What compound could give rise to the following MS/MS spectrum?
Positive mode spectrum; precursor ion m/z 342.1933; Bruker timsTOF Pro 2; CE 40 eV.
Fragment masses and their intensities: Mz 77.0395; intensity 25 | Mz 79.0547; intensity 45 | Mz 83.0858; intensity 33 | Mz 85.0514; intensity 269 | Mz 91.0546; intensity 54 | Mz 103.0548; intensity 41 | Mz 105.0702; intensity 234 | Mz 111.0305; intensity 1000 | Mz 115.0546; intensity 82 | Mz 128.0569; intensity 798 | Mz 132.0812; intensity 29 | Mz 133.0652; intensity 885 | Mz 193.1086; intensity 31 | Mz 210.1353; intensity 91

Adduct [M+H]+ -> M = 342.1933 - 1.0073 = 341.1860 Da
Q: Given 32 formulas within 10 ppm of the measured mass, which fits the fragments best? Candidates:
C15H24FN5O3 -0.9 ppm, 99%
C16H28N3O3P -2.4 ppm, 40%
C18H23N5O2 +2.5 ppm, 99%
C18H31NOS2 +3.9 ppm, 40%
C15H27N5O2S -7.4 ppm, 99%
Fragment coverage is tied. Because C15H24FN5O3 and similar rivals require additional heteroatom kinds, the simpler C18H23N5O2 is chosen (+2.5 ppm; RDBE 10).
The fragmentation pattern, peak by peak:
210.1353 C9H16N5O+, loss of C9H8O
133.0652 C9H9O+, loss of C9H15N5O
128.0569 C3H6N5O+, loss of C15H18O
115.0546 C9H7+, loss of C9H17N5O2
111.0305 C3H3N4O+, loss of C15H21NO
105.0702 C8H9+, loss of C10H15N5O2
85.0514 C2H5N4+, loss of C16H19NO2
Structural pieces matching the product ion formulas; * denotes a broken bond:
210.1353 *NC(=O)Nc1ncn(C2CCCCC2)n1
133.0652 *C1c2ccccc2CC1O
128.0569 *NC(=O)Nc1ncn(*)n1
115.0546 *C1Cc2ccccc2C1*
Match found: C18H23N5O2 / O=C(Nc1ncn(C2CCCCC2)n1)NC1c2ccccc2CC1O
